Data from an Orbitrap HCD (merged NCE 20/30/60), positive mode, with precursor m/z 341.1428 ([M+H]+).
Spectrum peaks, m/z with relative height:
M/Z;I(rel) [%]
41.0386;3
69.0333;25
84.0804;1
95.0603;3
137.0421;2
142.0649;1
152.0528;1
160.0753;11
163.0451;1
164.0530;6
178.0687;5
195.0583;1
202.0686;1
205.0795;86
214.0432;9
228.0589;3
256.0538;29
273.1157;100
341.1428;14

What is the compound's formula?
C18H20N4OS
Contained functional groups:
amide, benzene ring, pyrazole, thiazole
Give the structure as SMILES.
Cc1cc(C)c2nc(N(CCn3cccn3)C(=O)C3CC3)sc2c1
